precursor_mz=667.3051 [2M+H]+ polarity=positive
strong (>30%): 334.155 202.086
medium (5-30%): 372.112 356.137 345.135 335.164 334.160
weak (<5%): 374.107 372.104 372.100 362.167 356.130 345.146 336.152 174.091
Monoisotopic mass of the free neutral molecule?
333.1477
Molecular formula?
C20H19N3O2
SMILES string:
Cc1ccc(C#N)cc1NC(=O)CN1C(=O)CCCc2ccccc21
Instrument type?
Bruker timsTOF Pro 2
Which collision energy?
20 eV
CCS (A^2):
255.2
